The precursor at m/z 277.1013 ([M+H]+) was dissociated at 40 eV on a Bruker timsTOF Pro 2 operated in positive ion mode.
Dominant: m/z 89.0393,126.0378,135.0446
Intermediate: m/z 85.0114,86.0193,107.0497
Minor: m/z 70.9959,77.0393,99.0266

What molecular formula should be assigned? C14H16N2O2S. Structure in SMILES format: Cc1nc(CNC(=O)c2cccc(CO)c2)sc1C.
